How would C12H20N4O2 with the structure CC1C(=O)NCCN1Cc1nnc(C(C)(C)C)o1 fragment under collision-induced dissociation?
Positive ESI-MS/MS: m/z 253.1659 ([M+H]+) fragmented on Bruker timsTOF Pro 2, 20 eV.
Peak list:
MAJOR, >30%: 99.0927 [C5H11N2+] 127.0874 [C6H11N2O+]
MODERATE, 5-30%: 225.1718 [C11H21N4O+]
MINOR, <5%: 253.1674 [C12H21N4O2+]
Ion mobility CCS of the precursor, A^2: 166.2
